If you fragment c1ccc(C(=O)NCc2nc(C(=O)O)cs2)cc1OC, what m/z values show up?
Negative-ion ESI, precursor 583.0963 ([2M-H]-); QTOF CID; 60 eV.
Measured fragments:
major, over 30%: m/z 206.0279
moderate, 5 to 30%: m/z 111.0025 [C4H3N2S-],174.0558,217.0077
minor, up to 5%: m/z 112.0104 [C4H4N2S-]
CCS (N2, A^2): 227.5
